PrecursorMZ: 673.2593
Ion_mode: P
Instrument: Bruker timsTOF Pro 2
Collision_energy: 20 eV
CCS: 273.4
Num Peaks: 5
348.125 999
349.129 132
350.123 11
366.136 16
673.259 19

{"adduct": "[2M+Na]+", "neutral_mass": "325.1348", "formula": "C16H23NO4S"}
